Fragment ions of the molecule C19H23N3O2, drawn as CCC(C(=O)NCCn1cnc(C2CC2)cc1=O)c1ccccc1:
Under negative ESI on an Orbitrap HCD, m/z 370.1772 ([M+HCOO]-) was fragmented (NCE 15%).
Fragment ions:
large [over 30%] | 44.9976, 324.1718 [C19H22N3O2-]
medium [5 to 30%] | 135.0560 [C7H7N2O-]
